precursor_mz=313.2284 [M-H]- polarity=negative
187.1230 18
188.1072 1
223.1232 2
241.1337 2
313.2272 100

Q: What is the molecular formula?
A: C20H30N2O
Q: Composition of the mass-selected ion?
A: C20H29N2O-
Q: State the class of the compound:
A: Organonitrogen compounds / N-arylamides
Q: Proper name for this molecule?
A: N-{1H,2H,3H,5H,6H,7H,8H-CYCLOPENTA[B]QUINOLIN-9-YL}-2-PROPYLPENTANAMIDE
Q: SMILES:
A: CCCC(CCC)C(=O)Nc1c2c(nc3c1CCC3)CCCC2
Q: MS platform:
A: Orbitrap ID-X
Q: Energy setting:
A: NCE 20/60 merged
